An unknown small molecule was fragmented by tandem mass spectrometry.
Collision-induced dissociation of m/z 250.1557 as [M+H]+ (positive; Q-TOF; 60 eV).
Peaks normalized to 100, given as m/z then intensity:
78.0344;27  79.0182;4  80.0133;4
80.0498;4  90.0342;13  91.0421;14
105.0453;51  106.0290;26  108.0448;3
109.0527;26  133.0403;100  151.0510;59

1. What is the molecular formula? C13H19N3O2
2. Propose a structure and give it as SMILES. CC(C)Oc1ccc(CNC(=O)N2CCC2)cn1
